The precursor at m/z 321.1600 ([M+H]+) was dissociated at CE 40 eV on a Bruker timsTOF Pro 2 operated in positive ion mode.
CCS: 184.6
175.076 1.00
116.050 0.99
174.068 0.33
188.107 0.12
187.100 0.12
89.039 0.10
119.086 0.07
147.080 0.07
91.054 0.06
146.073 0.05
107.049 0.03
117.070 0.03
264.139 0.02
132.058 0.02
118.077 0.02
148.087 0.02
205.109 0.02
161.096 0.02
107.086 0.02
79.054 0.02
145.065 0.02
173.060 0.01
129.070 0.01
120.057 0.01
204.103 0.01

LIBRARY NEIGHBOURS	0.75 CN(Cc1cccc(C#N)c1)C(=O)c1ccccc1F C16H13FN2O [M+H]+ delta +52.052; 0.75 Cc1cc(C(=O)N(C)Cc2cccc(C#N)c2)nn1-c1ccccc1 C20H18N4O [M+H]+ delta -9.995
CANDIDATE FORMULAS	C20H20N2O2 (+0.8 ppm), C17H21FN2O3 (-2.8 ppm), C12H25ClN6S (-7.1 ppm); 36 CHNOPSFCl formulas within 10 ppm
FORMULA	C20H20N2O2
FRAGMENTS	175.076 C11H11O2+; 174.068 C11H10O2+; 116.050 C8H6N+
DIAGNOSTIC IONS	107.049 = hydroxybenzyl; 91.054 = benzyl/tropylium
SMILES	CN(Cc1ccc(C#N)cc1)C(=O)c1cc2c(cc1O)CCCC2
